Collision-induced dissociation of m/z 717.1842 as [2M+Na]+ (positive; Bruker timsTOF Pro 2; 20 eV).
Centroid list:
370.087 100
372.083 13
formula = C13H21N3O4S2
